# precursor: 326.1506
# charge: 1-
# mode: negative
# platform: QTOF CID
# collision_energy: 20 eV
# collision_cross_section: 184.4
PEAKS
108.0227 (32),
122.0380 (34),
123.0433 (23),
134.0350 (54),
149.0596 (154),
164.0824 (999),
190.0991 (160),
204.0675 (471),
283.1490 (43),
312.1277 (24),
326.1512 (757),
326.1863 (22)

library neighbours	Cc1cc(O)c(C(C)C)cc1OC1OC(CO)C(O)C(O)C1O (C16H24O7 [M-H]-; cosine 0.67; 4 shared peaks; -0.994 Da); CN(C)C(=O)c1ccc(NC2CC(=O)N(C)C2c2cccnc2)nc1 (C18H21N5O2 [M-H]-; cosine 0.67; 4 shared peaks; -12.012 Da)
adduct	[M-H]-
candidate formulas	C14H25F3NO2P (+1.1 ppm), C18H21N3O3 (-1.3 ppm), C15H22FN3O4 (-4.8 ppm); 37 CHNOPSFCl formulas within 10 ppm
formula	C18H21N3O3
fragments	204.0675 C11H10NO3-, 190.0991 C10H12N3O-, 164.0824 C8H10N3O-, 149.0596 C9H9O2-
smiles	COc1cccc2c1OCC(NC(=O)N(C)Cc1ccncc1)C2
